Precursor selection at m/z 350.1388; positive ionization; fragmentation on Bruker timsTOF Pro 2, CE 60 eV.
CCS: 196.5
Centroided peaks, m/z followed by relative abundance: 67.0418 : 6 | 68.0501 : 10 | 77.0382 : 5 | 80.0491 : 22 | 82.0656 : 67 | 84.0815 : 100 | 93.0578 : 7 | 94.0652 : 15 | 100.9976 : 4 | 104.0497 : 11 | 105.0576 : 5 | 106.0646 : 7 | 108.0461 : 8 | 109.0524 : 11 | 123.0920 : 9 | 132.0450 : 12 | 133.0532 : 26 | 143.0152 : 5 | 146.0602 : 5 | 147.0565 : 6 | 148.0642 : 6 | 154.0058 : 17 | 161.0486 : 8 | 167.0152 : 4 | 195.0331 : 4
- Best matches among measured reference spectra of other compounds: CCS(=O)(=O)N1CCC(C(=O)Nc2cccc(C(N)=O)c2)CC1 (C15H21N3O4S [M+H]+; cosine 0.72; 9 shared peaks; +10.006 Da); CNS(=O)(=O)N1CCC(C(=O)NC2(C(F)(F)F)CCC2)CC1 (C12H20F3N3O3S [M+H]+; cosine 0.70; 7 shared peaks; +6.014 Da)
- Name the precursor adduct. [M+H]+
- neutral_monoisotopic_mass: 349.1306
- Based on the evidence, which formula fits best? C16H20ClN5O2
- Predicted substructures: amide; secondary amine; benzene ring; piperidine; aryl chloride
- Candidate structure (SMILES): CCOc1c(Cl)cccc1NC(=O)c1cn(C2CCNCC2)nn1
